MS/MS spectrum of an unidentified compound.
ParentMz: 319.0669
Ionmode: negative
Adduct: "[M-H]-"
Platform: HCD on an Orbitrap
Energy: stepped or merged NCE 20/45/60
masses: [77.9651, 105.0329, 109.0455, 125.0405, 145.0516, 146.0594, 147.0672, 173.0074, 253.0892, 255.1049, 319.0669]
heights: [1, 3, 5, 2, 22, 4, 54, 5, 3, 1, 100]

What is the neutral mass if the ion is [M-H]-? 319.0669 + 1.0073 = 320.0742 Da.
Formula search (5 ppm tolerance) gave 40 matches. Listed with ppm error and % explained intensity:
C14H13FN4O2S -0.5 ppm, 100%
C11H11F3N4O4 +2.9 ppm, 94%
C11H14F2N4O3S -4.0 ppm, 97%
C9H8F4N8O -4.8 ppm, 94%
We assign C14H13FN4O2S, which fits the MS/MS peaks best (-0.5 ppm; RDBE = 10).
Main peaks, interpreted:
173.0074 C7H6FO2S-, loss of C7H6N4
147.0672 C7H7N4-, loss of C7H5FO2S
146.0594 C7H6N4-, loss of C7H6FO2S
145.0516 C7H5N4-, loss of C7H7FO2S
109.0455 C7H6F-, loss of C7H6N4O2S
Name: 4-FLUORO-3-METHYL-N-{2-METHYL-[1,2,4]TRIAZOLO[1,5-A]PYRIDIN-8-YL}BENZENE-1-SULFONAMIDE; Formula: C14H13FN4O2S; SMILES: c1ccn2nc(C)nc2c1NS(=O)(=O)c1ccc(F)c(C)c1
